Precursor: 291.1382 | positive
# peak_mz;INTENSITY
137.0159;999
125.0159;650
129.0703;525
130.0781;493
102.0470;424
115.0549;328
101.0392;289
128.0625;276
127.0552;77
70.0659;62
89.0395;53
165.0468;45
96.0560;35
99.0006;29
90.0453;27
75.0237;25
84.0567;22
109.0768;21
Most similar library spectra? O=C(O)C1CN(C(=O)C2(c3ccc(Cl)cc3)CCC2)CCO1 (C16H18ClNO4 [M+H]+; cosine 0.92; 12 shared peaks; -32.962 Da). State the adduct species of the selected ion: [M+H]+. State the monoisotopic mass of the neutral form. 290.1298. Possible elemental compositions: C7H17F3N6O3 (-1.7 ppm), C15H19ClN4 (+3.8 ppm), C15H18F4O (+5.3 ppm), C14H20F2O4 (-7.0 ppm); 26 CHNOPSFCl formulas within 10 ppm. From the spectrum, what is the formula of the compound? C15H19ClN4. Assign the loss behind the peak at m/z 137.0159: C7H14N4. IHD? 8. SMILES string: Cn1nncc1CN1CCC(c2ccc(Cl)cc2)CC1. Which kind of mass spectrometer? Bruker timsTOF Pro 2. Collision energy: 60 eV. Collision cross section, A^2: 177.8.
